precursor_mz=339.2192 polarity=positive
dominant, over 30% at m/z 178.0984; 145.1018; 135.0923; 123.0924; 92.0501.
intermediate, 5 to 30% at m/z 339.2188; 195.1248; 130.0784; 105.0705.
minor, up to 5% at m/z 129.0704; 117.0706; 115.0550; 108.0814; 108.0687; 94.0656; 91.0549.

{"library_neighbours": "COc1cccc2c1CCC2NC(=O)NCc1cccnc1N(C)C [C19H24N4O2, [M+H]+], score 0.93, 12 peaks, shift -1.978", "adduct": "[M+H]+", "neutral_mass": "338.2107", "formula": "C20H26N4O", "precursor_ion": "C20H27N4O+", "fragments": "178.0984 C9H12N3O+; 145.1018 C11H13+; 135.0923 C8H11N2+", "smiles": "Cc1ccc2c(c1)C(NC(=O)NCc1cccnc1N(C)C)CCC2", "instrument": "Bruker timsTOF Pro 2", "collision_energy": "stepped 20/40/60 eV", "ccs": "187.1"}
